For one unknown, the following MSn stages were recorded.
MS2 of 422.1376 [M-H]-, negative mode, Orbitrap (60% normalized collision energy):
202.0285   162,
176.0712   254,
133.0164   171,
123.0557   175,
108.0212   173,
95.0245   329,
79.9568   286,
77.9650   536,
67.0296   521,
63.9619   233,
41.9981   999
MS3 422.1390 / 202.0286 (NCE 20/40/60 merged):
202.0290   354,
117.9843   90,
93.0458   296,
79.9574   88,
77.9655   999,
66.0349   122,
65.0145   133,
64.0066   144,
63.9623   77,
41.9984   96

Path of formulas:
C19H24N3O6S-, minus C13H16O3 gives C6H8N3O3S-
Question: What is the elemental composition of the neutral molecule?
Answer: C19H25N3O6S
Question: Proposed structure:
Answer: CCCOc1ccc(C(=O)NS(=O)(=O)c2cnn3c2OCCC3)c(OCCC)c1
